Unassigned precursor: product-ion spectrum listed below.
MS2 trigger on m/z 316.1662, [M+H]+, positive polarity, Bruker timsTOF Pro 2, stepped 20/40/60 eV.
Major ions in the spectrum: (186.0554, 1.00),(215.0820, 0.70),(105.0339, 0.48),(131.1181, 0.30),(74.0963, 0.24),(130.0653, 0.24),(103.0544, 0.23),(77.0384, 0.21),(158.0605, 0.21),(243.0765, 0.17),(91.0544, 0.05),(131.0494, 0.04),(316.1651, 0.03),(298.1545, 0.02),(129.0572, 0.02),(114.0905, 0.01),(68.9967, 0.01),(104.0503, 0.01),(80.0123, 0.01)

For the [M+H]+ case the neutral comes to 316.1662 - 1.0073 = 315.1589 Da.
Accurate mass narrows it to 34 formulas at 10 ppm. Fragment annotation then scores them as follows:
C10H21N9OS -0.2 ppm, 89%
C8H23FN7O3P +1.7 ppm, 74%
C17H21N3O3 +2.0 ppm, 99%
C12H22ClN7O +4.7 ppm, 87%
C10H18FN9O2 +6.9 ppm, 90%
The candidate C17H21N3O3 wins on explained fragment intensity; error +2.0 ppm, RDBE 9.
Which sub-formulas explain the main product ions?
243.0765 C13H11N2O3+, loss of C4H11N
215.0820 C12H11N2O2+, loss of C5H11NO
186.0554 C11H8NO2+, loss of C6H14N2O
158.0605 C10H8NO+, loss of C7H14N2O2
131.1181 C6H15N2O+, loss of C11H7NO2
130.0653 C9H8N+, loss of C8H14N2O3
77.0384 C6H5+, loss of C11H17N3O3; phenyl
74.0963 C4H12N+, loss of C13H10N2O3
Identified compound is N-(2-methylpropyl)-2-[2-(5-phenyl-1,2-oxazol-3-yl)acetamido]acetamide; C17H21N3O3; CC(C)CNC(=O)CNC(=O)Cc1cc(-c2ccccc2)on1
